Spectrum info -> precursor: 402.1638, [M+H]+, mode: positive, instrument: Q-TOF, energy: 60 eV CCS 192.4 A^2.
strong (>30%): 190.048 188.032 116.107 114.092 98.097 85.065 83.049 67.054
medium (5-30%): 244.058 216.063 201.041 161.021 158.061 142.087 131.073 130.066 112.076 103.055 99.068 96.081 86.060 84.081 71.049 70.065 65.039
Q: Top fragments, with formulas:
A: 190.048 C8H7F3NO+, 188.032 C8H5F3NO+, 116.107 C6H14NO+, 114.092 C6H12NO+, 98.097 C6H12N+, 85.065 C5H9O+, 83.049 C5H7O+, 67.054 C5H7+
Q: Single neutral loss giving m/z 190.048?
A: C10H16N2O3
Q: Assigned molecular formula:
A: C18H22F3N3O4
Q: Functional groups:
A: lactam; urea; benzene ring; trifluoromethyl
Q: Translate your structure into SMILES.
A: CN(C(=O)NC1CCN(c2cccc(OC(F)(F)F)c2)C1=O)C1CCCOC1
